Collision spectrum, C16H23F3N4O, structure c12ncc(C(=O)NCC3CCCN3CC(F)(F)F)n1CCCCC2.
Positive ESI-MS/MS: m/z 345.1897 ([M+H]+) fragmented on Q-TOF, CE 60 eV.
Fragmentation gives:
82.0533:99 107.0244:168 110.0217:156 112.0374:122 121.0403:433 121.0766:437 135.0923:98 136.1001:190 137.1078:155 138.0530:110 163.0873:999 166.0845:235
Collision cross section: 179.2
